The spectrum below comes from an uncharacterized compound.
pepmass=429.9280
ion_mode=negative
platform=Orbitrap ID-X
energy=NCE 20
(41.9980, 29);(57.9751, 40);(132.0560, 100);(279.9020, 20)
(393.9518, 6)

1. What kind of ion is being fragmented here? [M-H]-
2. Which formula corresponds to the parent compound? C14H11ClIN3OS
3. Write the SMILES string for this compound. Cc1ccnc(NC(=S)NC(=O)c2cc(I)ccc2Cl)c1
